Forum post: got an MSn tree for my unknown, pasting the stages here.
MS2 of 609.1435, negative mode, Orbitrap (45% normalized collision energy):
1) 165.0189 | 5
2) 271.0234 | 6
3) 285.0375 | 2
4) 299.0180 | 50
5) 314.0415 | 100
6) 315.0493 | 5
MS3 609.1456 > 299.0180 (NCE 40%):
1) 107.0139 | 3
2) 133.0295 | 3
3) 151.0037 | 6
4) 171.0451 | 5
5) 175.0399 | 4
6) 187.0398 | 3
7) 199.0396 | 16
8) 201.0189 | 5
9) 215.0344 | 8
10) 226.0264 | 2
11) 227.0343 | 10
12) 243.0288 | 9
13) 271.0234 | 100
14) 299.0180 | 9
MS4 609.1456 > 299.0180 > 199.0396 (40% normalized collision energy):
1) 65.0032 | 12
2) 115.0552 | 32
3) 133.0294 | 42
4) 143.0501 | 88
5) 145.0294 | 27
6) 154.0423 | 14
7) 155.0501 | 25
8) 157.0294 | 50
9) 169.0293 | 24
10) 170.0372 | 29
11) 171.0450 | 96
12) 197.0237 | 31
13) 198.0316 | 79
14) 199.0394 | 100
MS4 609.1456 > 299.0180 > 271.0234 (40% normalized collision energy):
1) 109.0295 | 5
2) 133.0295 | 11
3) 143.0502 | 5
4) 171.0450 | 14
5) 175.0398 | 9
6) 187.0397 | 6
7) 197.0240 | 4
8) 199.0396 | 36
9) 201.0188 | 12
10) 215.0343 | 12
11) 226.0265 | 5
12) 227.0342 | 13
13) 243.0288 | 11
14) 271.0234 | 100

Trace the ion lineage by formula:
C27H29O16- -(C12H22O9)-> C15H7O7- -(CO)-> C14H7O6-
1. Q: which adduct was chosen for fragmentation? [M-H]-
2. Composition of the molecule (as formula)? C27H30O16
3. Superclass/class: Phenylpropanoids and polyketides > Flavonoids > Flavonoid glycosides
4. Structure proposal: COc1cc(O)c2c(=O)c(OC3OC(CO)C(O)C(O)C3OC3OCC(O)C(O)C3O)c(-c3ccc(O)c(O)c3)oc2c1
